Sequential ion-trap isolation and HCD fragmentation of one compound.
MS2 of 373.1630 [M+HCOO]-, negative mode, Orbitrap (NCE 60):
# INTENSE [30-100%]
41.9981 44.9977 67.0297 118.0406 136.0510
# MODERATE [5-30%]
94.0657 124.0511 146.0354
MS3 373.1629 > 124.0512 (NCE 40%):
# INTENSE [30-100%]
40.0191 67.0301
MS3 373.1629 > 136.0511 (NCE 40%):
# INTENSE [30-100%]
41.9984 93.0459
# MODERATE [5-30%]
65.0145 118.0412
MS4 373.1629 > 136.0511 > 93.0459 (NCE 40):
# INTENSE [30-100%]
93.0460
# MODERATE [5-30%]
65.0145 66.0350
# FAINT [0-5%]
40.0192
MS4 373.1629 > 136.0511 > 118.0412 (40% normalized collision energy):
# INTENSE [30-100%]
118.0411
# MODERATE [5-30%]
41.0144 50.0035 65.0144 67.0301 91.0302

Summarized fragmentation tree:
C17H21N6O4- -(C12H15N3O3)-> C5H6N3O-
C17H21N6O4- -(C11H15N3O3)-> C6H6N3O- -(CHNO)-> C5H5N2-
C17H21N6O4- -(C11H15N3O3)-> C6H6N3O- -(H2O)-> C6H4N3-
{"formula": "C16H20N6O2", "smiles": "CNC(=O)c1ccn(C2CCCN(c3ccncc3C(N)=O)C2)n1"}
